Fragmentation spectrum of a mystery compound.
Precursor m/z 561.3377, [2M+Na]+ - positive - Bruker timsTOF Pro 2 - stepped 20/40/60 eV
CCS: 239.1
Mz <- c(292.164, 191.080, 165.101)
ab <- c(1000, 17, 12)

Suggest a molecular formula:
C13H23N3O3
Proposed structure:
NC(=O)C1CCCCC1NC(=O)NCC1CCCO1
